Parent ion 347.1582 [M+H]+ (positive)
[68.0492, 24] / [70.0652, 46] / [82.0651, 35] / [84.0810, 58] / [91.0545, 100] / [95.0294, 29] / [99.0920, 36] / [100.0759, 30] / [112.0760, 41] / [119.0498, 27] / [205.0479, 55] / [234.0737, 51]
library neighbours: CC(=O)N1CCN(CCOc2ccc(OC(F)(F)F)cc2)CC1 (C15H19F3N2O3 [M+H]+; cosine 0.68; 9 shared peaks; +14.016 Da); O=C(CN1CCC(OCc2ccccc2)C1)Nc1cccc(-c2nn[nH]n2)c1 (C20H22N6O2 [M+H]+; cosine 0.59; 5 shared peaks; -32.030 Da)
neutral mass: 346.1504
formula: C16H21F3N2O3
fragments: 234.0737 C10H11F3NO2+; 205.0479 C9H8F3O2+; 91.0545 C7H7+; 84.0810 C5H10N+; 70.0652 C4H8N+
smiles: CC(=O)N1CCCN(CCOc2ccc(OC(F)(F)F)cc2)CC1
instrument: Bruker timsTOF Pro 2
collision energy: 60 eV
ccs: 178.3
